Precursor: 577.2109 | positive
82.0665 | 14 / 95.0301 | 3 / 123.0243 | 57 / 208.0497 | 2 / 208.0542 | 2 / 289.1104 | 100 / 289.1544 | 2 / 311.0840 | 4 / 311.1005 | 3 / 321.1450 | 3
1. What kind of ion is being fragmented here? [2M+H]+
2. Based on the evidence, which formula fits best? C14H13FN4O2
3. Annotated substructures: amide, nitrile, benzene ring, aryl fluoride
4. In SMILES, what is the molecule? CCC(CC#N)NC(=O)c1noc(-c2ccc(F)cc2)n1
5. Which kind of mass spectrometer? Bruker timsTOF Pro 2
6. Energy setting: stepped 20/40/60 eV
7. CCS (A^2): 234.9
